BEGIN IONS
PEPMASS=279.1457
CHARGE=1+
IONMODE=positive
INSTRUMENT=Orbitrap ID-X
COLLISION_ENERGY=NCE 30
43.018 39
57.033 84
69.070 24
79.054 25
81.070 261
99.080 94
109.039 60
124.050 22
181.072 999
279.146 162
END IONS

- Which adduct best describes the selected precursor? [M+H]+
- Neutral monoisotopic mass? 278.1379
- Any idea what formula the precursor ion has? C13H19N4O3+
- Assign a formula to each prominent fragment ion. 181.072 C7H9N4O2+; 99.080 C6H11O+; 81.070 C6H9+; 57.033 C3H5O+; 43.018 C2H3O+
- Going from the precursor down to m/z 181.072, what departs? C6H10O
- Which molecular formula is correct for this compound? C13H18N4O3
- What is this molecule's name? 1,3-Dimethyl-7-(oxan-3-ylmethyl)purine-2,6-dione
- Can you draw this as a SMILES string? Cn1c(=O)c2c(ncn2CC2CCCOC2)n(C)c1=O
